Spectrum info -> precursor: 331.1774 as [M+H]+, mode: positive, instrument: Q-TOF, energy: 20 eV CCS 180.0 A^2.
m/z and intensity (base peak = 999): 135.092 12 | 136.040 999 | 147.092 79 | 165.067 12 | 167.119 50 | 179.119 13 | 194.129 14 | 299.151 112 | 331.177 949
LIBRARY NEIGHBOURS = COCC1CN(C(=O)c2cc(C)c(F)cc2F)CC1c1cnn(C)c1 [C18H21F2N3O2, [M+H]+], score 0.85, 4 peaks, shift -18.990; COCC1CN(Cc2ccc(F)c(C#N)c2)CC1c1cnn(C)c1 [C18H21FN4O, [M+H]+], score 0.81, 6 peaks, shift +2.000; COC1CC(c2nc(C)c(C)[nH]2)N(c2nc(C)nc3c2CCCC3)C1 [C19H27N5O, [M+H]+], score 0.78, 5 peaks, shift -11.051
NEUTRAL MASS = 330.1692
FORMULA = C17H22N4O3
FRAGMENTS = 299.151 C16H19N4O2+, 167.119 C9H15N2O+, 147.092 C9H11N2+, 136.040 C7H6NO2+
NEUTRAL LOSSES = CH4O (methanol) to 299.151
SMILES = COCC1CN(C(=O)c2cccnc2OC)CC1c1cnn(C)c1
NAME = 2-methoxy-3-[(3S,4R)-3-(methoxymethyl)-4-(1-methyl-1H-pyrazol-4-yl)pyrrolidine-1-carbonyl]pyridine
